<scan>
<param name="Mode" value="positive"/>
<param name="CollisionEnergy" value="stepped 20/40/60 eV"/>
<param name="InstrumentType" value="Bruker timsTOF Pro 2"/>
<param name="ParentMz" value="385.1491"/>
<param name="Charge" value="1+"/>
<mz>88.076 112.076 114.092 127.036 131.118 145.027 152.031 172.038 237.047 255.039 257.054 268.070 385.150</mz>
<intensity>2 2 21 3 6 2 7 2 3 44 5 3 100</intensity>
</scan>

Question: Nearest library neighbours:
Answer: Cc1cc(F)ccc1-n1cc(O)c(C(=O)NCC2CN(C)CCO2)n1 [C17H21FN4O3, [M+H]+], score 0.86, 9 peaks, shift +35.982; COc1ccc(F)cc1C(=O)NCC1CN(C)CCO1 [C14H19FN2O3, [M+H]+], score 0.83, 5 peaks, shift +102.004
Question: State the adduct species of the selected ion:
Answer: [M+H]+
Question: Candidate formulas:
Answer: C12H17FN10O4 (0.0 ppm), C10H25ClF3N6O2P (+0.3 ppm), C17H19F3N4O3 (+2.3 ppm), C10H25ClN10S2 (+6.4 ppm); 122 CHNOPSFCl formulas within 10 ppm
Question: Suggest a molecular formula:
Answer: C17H19F3N4O3
Question: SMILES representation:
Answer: CN1CCOC(CNC(=O)c2nn(-c3ccccc3C(F)(F)F)cc2O)C1
